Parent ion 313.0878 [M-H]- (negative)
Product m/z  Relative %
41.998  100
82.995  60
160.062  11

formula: C14H14N6OS
smiles: O=C(NCCNc1ccc(-n2cccn2)nn1)c1cccs1
instrument: Orbitrap ID-X
collision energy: NCE 60%
